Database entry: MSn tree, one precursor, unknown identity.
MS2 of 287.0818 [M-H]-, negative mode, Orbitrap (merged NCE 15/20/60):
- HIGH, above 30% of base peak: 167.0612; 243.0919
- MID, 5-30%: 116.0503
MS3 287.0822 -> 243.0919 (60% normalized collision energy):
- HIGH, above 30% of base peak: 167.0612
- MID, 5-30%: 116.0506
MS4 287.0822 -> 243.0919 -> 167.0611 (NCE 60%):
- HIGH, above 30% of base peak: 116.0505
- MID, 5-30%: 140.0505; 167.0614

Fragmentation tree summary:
C18H11N2O2- -(CO2)-> C17H11N2- -(C6H4)-> C11H7N2-
So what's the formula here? C18H12N2O2
SMILES: N#CC(=Cc1cn(-c2ccccc2)c2ccccc12)C(=O)O
